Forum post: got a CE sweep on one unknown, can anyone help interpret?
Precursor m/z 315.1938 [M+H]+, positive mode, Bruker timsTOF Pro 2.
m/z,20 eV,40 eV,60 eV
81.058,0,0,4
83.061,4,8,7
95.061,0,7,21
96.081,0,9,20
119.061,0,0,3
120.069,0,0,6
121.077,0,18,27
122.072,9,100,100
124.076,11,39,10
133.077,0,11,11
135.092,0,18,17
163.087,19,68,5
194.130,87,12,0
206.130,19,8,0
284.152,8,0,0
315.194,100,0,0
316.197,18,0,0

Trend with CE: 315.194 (C16H23N6O+) dominant early, 122.072 (C6H8N3+) dominant late.
What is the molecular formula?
C16H22N6O
Compound:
(5R,6S)-1-methyl-6-(1-methyl-1H-imidazol-2-yl)-5-{[(6-methylpyrimidin-4-yl)amino]methyl}piperidin-2-one
SMILES:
C(Nc1cc(C)ncn1)C1CCC(=O)N(C)C1c1nccn1C
